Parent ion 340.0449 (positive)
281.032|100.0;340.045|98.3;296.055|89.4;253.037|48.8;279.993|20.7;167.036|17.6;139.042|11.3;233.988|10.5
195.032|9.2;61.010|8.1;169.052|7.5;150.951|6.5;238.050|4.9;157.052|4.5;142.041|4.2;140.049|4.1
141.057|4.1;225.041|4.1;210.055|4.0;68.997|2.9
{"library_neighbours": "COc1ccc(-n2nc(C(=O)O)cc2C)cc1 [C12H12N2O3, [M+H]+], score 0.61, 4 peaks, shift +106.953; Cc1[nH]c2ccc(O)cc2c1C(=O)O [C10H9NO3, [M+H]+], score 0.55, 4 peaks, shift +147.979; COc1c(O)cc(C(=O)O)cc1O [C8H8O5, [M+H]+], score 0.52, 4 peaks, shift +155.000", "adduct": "[M+H-H2O]+", "neutral_mass": "357.0485", "candidate_formulas": "C17H11NO8 (-0.8 ppm), C15H11ClF3N3O2 (-2.8 ppm), C10H17ClFN5O2S2 (-4.0 ppm); 65 CHNOPSFCl formulas within 5 ppm", "formula": "C17H11NO8", "class": "Phenanthrenes and derivatives", "np_class": "Alkaloids > Tyrosine alkaloids > Aporphine alkaloids", "name": "Aristolochic acid d", "smiles": "COc1cc(O)cc2c1cc([N+](=O)[O-])c1c(C(=O)O)cc3c(c12)OCO3", "instrument": "Orbitrap ID-X, MSn scans merged into one pseudo-MS2", "collision_energy": "stepped or merged NCE 20/30/40/60"}
